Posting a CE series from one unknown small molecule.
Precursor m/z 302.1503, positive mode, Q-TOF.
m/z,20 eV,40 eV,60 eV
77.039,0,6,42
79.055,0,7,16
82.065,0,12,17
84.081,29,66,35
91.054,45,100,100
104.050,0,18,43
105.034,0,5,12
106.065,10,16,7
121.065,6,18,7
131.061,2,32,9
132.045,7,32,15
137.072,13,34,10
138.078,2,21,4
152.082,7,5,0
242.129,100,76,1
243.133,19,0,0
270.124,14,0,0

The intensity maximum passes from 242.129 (C14H16N3O+) at low energy to 91.054 (C7H7+) at high energy.
1. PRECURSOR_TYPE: [M+H]+
2. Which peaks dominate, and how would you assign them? 270.124 C15H16N3O2+; 242.129 C14H16N3O+; 138.078 C7H10N2O+; 137.072 C7H9N2O+; 132.045 C8H6NO+; 121.065 C8H9O+; 106.065 C7H8N+; 105.034 C7H5O+
3. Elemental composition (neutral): C16H19N3O3
4. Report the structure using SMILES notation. C1CCN(C(=O)C(OC)c2ccccc2)C(c2ncon2)C1
